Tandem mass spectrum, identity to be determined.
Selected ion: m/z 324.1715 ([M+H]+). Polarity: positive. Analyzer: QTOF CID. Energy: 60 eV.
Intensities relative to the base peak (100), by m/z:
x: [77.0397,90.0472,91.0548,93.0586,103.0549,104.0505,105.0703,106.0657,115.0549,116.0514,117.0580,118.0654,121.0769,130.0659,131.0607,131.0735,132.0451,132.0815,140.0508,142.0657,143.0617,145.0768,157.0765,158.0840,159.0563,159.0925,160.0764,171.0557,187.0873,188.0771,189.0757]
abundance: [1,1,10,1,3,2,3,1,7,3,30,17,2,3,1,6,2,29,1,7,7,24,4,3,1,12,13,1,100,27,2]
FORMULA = C19H21N3O2
SMILES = CCN(C(=O)c1ccc2c(c1)CCC(=O)N2C)c1cccnc1C
NAME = N-ethyl-1-methyl-N-(2-methylpyridin-3-yl)-2-oxo-1,2,3,4-tetrahydroquinoline-6-carboxamide
